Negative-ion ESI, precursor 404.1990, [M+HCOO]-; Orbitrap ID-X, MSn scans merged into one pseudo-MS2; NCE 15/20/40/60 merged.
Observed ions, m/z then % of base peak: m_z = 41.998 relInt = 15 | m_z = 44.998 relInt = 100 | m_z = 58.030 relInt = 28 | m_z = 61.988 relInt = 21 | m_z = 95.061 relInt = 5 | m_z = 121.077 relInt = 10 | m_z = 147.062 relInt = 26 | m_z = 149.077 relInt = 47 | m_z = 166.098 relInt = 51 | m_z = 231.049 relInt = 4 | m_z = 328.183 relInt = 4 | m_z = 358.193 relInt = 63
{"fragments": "358.193 C20H25FN3O2-; 166.098 C8H12N3O-; 149.077 C10H10F-", "neutral_losses": "CH2O2 (formic acid from the adduct) to 358.193", "formula": "C20H26FN3O2", "groups": "amide, alcohol, benzene ring, pyrrolidine, pyrazole, aryl fluoride", "smiles": "Cc1n[nH]c(C)c1CCC(=O)N1CCC(CO)(Cc2ccc(F)cc2)C1"}
